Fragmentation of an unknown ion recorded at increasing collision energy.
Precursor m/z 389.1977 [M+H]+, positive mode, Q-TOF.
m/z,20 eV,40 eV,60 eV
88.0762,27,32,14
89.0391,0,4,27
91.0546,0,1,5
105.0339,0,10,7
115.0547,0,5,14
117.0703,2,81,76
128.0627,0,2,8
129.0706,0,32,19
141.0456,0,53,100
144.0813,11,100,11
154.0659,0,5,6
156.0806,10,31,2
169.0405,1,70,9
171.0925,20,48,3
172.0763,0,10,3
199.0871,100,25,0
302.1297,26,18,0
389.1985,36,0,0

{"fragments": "302.1297 C19H16N3O+, 172.0763 C11H10NO+, 171.0925 C11H11N2+, 169.0405 C10H5N2O+, 156.0806 C11H10N+, 144.0813 C10H10N+, 141.0456 C9H5N2+, 129.0706 C10H9+", "formula": "C23H24N4O2", "smiles": "c1cc(C(CNc2oc(-c3ccccc3)nc2C#N)N2CCOCC2)ccc1C"}
